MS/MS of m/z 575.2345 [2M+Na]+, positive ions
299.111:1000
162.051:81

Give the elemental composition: C13H16N4O3. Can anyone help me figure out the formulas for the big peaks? 299.111 C13H16N4NaO3+. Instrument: Bruker timsTOF Pro 2. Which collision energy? 20/40/60 eV combined. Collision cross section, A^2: 247.0.
